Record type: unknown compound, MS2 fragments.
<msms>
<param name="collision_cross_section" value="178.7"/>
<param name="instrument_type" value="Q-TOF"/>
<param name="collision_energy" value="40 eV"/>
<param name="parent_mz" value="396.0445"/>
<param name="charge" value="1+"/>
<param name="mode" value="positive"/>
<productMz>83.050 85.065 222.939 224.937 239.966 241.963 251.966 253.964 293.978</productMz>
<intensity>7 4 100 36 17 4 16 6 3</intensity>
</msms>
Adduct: [M+H]+
Formula: C17H18BrNO5
Smiles: O=C(O)CCN(C(=O)c1cc2cccc(Br)c2o1)C1CCOCC1
